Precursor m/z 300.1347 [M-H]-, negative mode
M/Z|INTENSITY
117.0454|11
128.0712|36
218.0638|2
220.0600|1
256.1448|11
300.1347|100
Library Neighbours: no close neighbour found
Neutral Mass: 301.1426
Candidate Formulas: C16H19N3O3 (-2.2 ppm), C9H24FN5OS2 (+4.5 ppm), C9H25ClN5O2P (-4.9 ppm); 14 CHNOPSFCl formulas within 5 ppm
Formula: C16H19N3O3
Fragments: 256.1448 C15H18N3O-, 128.0712 C6H10NO2-, 117.0454 C7H5N2-
Rdbe: 9
Smiles: CC(C(=O)N1CCC(C(=O)O)CC1)n1cnc2ccccc21
Instrument: Orbitrap ID-X
Collision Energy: NCE 20
